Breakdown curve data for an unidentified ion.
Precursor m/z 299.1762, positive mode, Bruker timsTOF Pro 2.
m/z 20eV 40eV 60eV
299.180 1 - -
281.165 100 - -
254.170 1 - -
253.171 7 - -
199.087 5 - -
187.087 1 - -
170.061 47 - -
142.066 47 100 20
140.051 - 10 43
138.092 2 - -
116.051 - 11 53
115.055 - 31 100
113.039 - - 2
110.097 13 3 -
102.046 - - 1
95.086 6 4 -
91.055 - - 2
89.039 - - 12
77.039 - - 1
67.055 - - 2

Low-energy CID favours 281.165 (C18H21N2O+), whereas high-energy CID favours 115.055 (C9H7+).
ADDUCT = [M+H]+
FRAGMENTS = 281.165 C18H21N2O+; 170.061 C11H8NO+; 142.066 C10H8N+; 140.051 C10H6N+; 116.051 C8H6N+; 115.055 C9H7+; 110.097 C7H12N+
FORMULA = C18H22N2O2
SMILES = CC1(O)CCCN(C(=O)C2(c3ccc(C#N)cc3)CC2)CC1
